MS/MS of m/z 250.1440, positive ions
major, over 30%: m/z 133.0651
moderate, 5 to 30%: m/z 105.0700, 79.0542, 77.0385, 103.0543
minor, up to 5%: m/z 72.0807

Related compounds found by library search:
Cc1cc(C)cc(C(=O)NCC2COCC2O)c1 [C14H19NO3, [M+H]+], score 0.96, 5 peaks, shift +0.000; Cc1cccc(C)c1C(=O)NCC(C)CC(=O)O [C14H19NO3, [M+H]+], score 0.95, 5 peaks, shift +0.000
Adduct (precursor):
[M+H]+
Elemental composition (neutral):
C14H19NO3
Formula, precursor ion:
C14H20NO3+
Identify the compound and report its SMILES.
c1cc(C(=O)N(C)C(CC)C(=O)O)ccc1CC
Compound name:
2-[1-(4-ethylphenyl)-N-methylformamido]butanoic acid
Instrument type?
Bruker timsTOF Pro 2
CE:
20/40/60 eV combined
CCS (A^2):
156.5
